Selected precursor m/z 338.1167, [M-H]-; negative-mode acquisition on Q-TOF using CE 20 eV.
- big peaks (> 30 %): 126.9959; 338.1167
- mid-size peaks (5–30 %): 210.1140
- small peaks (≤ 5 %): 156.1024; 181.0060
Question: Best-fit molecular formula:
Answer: C17H22ClNO4
Question: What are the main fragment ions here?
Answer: 210.1140 C11H16NO3-; 156.1024 C8H14NO2-; 126.9959 C6H4ClO-
Question: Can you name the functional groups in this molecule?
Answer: carboxylic acid; amide; benzene ring; piperidine; aryl chloride
Question: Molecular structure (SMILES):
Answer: CC(Oc1ccccc1Cl)C(=O)N1CCCC(CCC(=O)O)C1
